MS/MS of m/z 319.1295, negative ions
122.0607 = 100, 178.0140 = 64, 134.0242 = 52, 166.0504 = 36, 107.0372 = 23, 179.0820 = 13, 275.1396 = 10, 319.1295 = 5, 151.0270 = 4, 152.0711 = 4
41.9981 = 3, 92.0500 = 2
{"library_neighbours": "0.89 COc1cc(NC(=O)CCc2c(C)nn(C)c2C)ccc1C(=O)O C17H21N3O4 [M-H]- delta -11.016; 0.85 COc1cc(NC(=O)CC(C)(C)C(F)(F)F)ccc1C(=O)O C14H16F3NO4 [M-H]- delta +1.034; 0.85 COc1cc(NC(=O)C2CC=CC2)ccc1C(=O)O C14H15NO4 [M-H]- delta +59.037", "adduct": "[M-H]-", "candidate_formulas": "C16H20N2O5 (-1.4 ppm), C10H21N6O4P (+1.8 ppm), C17H24N2S2 (-4.1 ppm); 24 CHNOPSFCl formulas within 5 ppm", "formula": "C16H20N2O5", "precursor_ion": "C16H19N2O5-", "groups": "carboxylic acid, amide, lactam, methoxy, benzene ring", "smiles": "COc1cc(NC(=O)CN2CCCCCC2=O)ccc1C(=O)O", "instrument": "Orbitrap ID-X", "collision_energy": "45% (normalized)"}
